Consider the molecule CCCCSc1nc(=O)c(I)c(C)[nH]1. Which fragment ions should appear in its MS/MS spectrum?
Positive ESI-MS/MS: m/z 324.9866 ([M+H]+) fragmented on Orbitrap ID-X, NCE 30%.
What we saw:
- 30-100%: 268.924 [C5H6IN2OS+]
- 5-30%: 324.986 [C9H14IN2OS+]	251.897 [C5H3INOS+]	57.070 [C4H9+]
- 0-5%: 209.941
